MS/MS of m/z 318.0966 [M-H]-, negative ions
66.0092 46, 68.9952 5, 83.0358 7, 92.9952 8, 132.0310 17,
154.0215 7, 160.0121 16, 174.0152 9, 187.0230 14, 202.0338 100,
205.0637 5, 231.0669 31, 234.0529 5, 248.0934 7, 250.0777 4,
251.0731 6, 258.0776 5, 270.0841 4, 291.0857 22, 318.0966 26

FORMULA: C15H12F3N5
SMILES: FC(F)(F)c1cc(NCC2Cc3ccccc32)n2ncnc2n1
INSTRUMENT: Orbitrap ID-X
COLLISION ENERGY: NCE 45%
